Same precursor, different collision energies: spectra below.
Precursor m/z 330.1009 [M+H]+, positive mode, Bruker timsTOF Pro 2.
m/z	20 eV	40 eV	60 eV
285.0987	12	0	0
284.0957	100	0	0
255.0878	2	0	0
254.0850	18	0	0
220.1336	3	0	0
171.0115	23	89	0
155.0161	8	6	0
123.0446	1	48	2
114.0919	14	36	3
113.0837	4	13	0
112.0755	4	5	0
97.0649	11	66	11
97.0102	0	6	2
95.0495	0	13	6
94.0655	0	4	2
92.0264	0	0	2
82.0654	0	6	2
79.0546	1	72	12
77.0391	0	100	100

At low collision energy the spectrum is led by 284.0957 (C13H18NO4S+); at high energy, 77.0391 (C6H5+) takes over.
What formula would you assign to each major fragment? 284.0957 C13H18NO4S+, 254.0850 C12H16NO3S+, 171.0115 C7H7O3S+, 123.0446 C7H7O2+, 114.0919 C6H12NO+, 113.0837 C6H11NO+, 97.0649 C6H9O+, 95.0495 C6H7O+. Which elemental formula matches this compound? C14H19NO6S. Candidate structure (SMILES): COc1ccccc1S(=O)(=O)NC(C(=O)O)C1CCOCC1. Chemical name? 2-(2-methoxybenzenesulfonamido)-2-(oxan-4-yl)acetic acid.
